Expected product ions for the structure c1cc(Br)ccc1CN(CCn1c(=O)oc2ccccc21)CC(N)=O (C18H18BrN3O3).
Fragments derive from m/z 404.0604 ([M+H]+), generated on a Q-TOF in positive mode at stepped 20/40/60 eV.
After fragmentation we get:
strong (>30%): 168.9650 [C7H6Br+]
medium (5-30%): 404.0607 [C18H19BrN3O3+] 359.0390 [C17H16BrN2O2+] 90.0468 [C7H6+] 89.0388 [C7H5+]
weak (<5%): 191.0816 [C10H11N2O2+] 162.0554 [C9H8NO2+]
